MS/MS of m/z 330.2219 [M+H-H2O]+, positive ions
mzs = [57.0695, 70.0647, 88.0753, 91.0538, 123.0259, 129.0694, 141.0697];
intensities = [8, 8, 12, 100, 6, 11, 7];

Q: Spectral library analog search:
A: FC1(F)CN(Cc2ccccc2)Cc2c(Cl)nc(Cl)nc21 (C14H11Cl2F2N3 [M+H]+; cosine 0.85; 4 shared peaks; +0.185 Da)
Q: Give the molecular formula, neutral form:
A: C24H29NO
Q: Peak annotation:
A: 129.0694 C10H9+, 91.0538 C7H7+, 57.0695 C4H9+
Q: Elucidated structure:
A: CN(CC#CCC(O)(c1ccccc1)C1CCCC1)Cc1ccccc1
Q: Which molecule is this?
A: 5-[benzyl(methyl)amino]-1-cyclopentyl-1-phenylpent-3-yn-1-ol
Q: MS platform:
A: Orbitrap ID-X
Q: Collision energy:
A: NCE 60
